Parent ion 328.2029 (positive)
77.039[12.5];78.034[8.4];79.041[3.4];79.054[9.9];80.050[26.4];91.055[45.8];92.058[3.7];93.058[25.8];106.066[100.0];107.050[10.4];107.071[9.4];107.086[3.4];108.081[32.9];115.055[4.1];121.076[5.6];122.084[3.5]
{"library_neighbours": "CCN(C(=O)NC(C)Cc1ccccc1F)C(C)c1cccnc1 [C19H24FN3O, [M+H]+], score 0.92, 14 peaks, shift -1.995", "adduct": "[M+H]+", "candidate_formulas": "C14H28F3N3S (+0.1 ppm), C19H25N3O2 (+2.9 ppm), C11H29N5O4S (+4.9 ppm), C12H22FN9O (+7.6 ppm); 27 CHNOPSFCl formulas within 10 ppm", "formula": "C19H25N3O2", "diagnostic_ions": "91.055 = benzyl/tropylium; 77.039 = phenyl", "smiles": "CCOc1ccccc1CNC(=O)N(CC)C(C)c1cccnc1", "instrument": "Bruker timsTOF Pro 2", "collision_energy": "60 eV", "ccs": "173.3"}
